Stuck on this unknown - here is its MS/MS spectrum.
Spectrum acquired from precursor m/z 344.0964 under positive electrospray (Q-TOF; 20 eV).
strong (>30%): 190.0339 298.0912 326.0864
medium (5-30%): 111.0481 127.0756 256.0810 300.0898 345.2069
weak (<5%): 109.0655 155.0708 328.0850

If [M+H]+ is correct, the neutral compound is 344.0964 - 1.0073 = 343.0891 Da.
Elemental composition C15H18FNO5S (+0.4 ppm, RDBE 7), picked from 81 formulas within 10 ppm.
Taking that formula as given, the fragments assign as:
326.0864 C15H17FNO4S+, loss of water (H2O)
298.0912 C14H17FNO3S+, loss of formic acid (or H2O + CO) (CH2O2)
256.0810 C12H15FNO2S+, loss of C3H4O3
190.0339 C7H9FNO2S+, loss of C8H10O3
155.0708 C8H11O3+, loss of C7H8FNO2S
127.0756 C7H11O2+, loss of C8H8FNO3S
Assign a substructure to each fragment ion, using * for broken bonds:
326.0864 *C(=O)C1(CC(=O)Nc2cc(S(C)(=O)=O)ccc2F)CCCC1
298.0912 *C1(CC(=O)Nc2cc(S(C)(=O)=O)ccc2F)CCCC1
190.0339 *Nc1cc(S(C)(=O)=O)ccc1F
155.0708 *C(=O)CC1(C(=O)O)CCCC1
The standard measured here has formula C15H18FNO5S and structure CS(=O)(=O)c1ccc(F)c(NC(=O)CC2(C(=O)O)CCCC2)c1.
